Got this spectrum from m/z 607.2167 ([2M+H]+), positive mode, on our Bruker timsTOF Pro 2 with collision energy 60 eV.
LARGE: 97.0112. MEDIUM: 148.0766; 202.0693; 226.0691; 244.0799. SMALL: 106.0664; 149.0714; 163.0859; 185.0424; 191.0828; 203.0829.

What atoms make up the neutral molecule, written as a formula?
C15H17N3O2S
Deduced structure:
c1csc(CNC(=O)NCc2cccc(NC(C)=O)c2)c1
